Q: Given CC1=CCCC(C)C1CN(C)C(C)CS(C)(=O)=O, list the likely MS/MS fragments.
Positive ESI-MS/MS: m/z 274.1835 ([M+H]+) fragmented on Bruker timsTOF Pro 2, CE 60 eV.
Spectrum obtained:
77.0393 33 (C6H5+)
79.0550 70 (C6H7+)
81.0709 100 (C6H9+)
91.0550 16 (C7H7+)
93.0705 18 (C7H9+)
95.0164 5 (C2H7O2S+)
95.0865 18 (C7H11+)
105.0702 4 (C8H9+)
107.0861 7 (C8H11+)
123.1173 3 (C9H15+)
Collision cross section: 163.2
